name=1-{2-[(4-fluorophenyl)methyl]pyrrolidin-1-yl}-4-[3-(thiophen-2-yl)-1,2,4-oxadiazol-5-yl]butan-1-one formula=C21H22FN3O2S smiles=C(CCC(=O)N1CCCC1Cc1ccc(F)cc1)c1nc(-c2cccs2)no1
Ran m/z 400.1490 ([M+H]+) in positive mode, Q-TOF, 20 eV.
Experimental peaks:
109.045 <6> [C7H6F+]
114.055 <7>
126.056 <3>
163.092 <8> [C11H12F+]
167.028 <9>
180.117 <8>
193.044 <4>
221.038 <18>
248.145 <6> [C15H19FNO+]
276.140 <100>
400.150 <74> [C21H23FN3O2S+]
CCS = 189.8
